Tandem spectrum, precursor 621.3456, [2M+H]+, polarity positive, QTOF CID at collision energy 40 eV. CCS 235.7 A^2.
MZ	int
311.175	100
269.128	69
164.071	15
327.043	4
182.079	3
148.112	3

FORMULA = C19H22N2O2
SMILES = Cc1cc2c(cc1C)N(C(=O)c1ncccc1OC(C)C)CC2
